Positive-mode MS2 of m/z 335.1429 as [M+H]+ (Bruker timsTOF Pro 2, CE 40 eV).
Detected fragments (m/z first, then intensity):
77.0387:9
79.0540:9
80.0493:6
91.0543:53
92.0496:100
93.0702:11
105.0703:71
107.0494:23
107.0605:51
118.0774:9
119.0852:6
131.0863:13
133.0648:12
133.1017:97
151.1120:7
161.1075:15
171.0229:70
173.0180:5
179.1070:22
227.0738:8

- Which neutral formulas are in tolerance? C17H22N2O3S (+1.5 ppm), C13H21F2N4O2P (-4.2 ppm), C13H18N8OS (+9.6 ppm); 61 CHNOPSFCl formulas within 10 ppm
- Best-fit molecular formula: C17H22N2O3S
- Major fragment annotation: 133.1017 C10H13+, 131.0863 C10H11+, 118.0774 C9H10+, 107.0605 C6H7N2+, 107.0494 C7H7O+, 92.0496 C6H6N+, 91.0543 C7H7+, 79.0540 C6H7+
- Translate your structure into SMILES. COc1ccc(S(=O)(=O)NCc2ccccn2)cc1C(C)(C)C
